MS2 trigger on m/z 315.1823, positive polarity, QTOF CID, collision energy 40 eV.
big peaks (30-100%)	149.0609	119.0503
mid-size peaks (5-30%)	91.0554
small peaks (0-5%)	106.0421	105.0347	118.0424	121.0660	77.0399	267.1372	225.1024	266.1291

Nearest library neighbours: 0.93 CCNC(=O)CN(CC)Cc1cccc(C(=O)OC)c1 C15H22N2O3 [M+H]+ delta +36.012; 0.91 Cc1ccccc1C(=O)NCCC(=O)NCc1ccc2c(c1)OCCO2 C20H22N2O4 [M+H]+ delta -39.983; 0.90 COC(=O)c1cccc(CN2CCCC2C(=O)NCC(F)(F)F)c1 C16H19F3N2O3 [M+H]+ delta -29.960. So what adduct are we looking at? [M+H]+. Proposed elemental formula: C17H22N4O2. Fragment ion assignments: 149.0609 C9H9O2+; 119.0503 C8H7O+; 91.0554 C7H7+. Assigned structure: CCn1cnc2c1CCN(C(=O)c1cc(CN)ccc1OC)C2.
